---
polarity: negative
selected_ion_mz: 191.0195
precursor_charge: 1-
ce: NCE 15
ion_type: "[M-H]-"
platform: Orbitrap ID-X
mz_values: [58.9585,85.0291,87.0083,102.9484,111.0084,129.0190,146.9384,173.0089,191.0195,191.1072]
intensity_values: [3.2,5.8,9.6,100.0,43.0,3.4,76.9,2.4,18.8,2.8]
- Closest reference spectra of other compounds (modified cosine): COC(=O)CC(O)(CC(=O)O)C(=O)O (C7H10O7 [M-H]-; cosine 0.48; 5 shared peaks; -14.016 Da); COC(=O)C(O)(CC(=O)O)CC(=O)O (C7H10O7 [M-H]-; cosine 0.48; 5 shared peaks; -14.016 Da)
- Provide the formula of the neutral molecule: C6H8O7
